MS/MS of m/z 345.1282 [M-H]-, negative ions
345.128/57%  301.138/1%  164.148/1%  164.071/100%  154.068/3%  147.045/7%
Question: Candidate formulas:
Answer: C18H22N2O3S (+1.0 ppm), C10H18F4N6O3 (-6.3 ppm), C11H22F3N4O3P (-7.8 ppm); 77 CHNOPSFCl formulas within 10 ppm
Question: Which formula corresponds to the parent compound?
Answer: C18H22N2O3S
Question: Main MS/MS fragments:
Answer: 164.071 C9H10NO2-, 147.045 C9H7O2-
Question: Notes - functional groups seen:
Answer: carboxylic acid, amide, benzene ring, thiazole
Question: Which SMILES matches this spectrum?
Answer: CC(C)(C)c1nc(CC(=O)NC(Cc2ccccc2)C(=O)O)cs1
Question: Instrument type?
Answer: Bruker timsTOF Pro 2
Question: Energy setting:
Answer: 20 eV
Question: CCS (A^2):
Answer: 185.3
